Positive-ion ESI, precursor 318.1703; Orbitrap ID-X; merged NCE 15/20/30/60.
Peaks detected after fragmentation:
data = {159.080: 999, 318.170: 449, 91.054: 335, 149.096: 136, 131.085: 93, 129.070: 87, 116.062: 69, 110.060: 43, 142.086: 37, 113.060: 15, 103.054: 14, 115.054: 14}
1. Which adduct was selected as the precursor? [M+H]+
2. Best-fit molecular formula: C18H23NO4
3. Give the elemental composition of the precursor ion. C18H24NO4+
4. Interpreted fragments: 159.080 C11H11O+; 142.086 C7H12NO2+; 131.085 C10H11+; 129.070 C10H9+; 116.062 C9H8+; 110.060 C6H8NO+; 91.054 C7H7+
5. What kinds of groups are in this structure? carboxylic acid, amide, methoxy, benzene ring, pyrrolidine
6. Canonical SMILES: COCC1(C(=O)O)CCN(C(=O)c2ccc3c(c2)CCCC3)C1
